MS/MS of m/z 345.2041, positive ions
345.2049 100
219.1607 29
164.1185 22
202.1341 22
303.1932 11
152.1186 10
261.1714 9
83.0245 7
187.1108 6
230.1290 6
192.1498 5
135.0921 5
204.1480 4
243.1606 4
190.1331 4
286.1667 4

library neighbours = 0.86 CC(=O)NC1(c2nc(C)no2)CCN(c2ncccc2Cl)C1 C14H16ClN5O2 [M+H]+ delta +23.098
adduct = [M+H]+
candidate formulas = C17H24N6O2 (+2.2 ppm), C12H25ClN10 (+4.7 ppm), C19H30F2OS (-5.0 ppm), C14H25F5N4 (-9.0 ppm); 38 CHNOPSFCl formulas within 10 ppm
formula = C17H24N6O2
rdbe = 9
smiles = CCc1cc(CC)nc(N2CCC(NC(C)=O)(c3nc(C)no3)C2)n1
instrument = Bruker timsTOF Pro 2
collision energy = stepped 20/40/60 eV
ccs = 187.2
